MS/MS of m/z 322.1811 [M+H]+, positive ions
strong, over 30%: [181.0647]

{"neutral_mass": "321.1729", "candidate_formulas": "C15H29Cl2N3 (-0.1 ppm), C21H23NO2 (+2.9 ppm), C15H25F2NO4 (-4.2 ppm); 14 CHNOPSFCl formulas within 5 ppm", "formula": "C21H23NO2", "fragments": "181.0647 C13H9O+", "smiles": "CC1CC(C)CN(C(=O)C2c3ccccc3Oc3ccccc32)C1", "instrument": "Orbitrap ID-X", "collision_energy": "NCE 45%"}
